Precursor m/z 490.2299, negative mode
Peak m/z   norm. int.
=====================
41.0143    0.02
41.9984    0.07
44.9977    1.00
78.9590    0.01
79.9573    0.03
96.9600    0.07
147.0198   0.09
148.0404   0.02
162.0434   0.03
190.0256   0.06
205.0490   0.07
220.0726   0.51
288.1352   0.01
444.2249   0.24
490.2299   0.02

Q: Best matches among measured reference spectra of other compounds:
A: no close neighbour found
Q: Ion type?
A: [M+HCOO]-
Q: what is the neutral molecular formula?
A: C22H31N5O5
Q: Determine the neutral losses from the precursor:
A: CH2O2 (formic acid from the adduct) to 444.2249
Q: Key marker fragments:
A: 41.9984 = cyanate
Q: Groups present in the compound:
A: amide; methoxy; tertiary amine; benzene ring; piperidine; morpholine
Q: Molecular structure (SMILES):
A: COc1ccc(-c2noc(N3CCC(C(=O)NCCN4CCOCC4)CC3)n2)cc1OC
Q: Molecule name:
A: 1-[3-(3,4-DIMETHOXYPHENYL)-1,2,4-OXADIAZOL-5-YL]-N-[2-(MORPHOLIN-4-YL)ETHYL]PIPERIDINE-4-CARBOXAMIDE
Q: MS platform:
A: Orbitrap ID-X, MSn scans merged into one pseudo-MS2
Q: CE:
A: merged NCE 15/20/40/60
